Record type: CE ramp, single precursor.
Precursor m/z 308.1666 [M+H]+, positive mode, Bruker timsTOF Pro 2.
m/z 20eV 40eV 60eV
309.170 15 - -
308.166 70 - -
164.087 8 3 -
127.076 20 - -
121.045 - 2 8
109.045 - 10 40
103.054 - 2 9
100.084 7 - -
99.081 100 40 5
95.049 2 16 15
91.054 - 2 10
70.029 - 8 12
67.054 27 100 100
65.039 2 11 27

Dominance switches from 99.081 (C6H11O+) to 67.054 (C5H7+) across the collision energy range.
Identify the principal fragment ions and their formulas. 127.076 C7H11O2+; 109.045 C7H6F+; 99.081 C6H11O+; 95.049 C6H7O+; 70.029 C3H4NO+; 67.054 C5H7+; 65.039 C5H5+. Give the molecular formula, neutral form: C17H22FNO3. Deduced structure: COCC1(C(=O)N2CCOC(c3ccccc3F)C2)CCC1. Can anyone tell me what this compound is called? 2-(2-fluorophenyl)-4-[1-(methoxymethyl)cyclobutanecarbonyl]morpholine.
